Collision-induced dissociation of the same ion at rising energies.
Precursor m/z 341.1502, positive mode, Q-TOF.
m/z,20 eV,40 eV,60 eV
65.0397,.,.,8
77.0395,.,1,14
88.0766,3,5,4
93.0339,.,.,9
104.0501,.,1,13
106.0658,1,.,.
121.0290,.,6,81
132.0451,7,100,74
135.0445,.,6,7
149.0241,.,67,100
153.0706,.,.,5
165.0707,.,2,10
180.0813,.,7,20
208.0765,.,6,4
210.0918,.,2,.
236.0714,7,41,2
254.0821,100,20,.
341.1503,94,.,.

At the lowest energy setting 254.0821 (C15H12NO3+) is the base peak; at the highest, 149.0241 (C8H5O3+) is.
Question: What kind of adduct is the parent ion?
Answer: [M+H]+
Question: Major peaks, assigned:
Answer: 254.0821 C15H12NO3+, 236.0714 C15H10NO2+, 180.0813 C13H10N+, 149.0241 C8H5O3+, 132.0451 C8H6NO+, 121.0290 C7H5O2+, 104.0501 C7H6N+, 77.0395 C6H5+
Question: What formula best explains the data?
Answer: C19H20N2O4
Question: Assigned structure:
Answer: O=C(O)c1cccc(C(=O)Nc2ccccc2CN2CCOCC2)c1
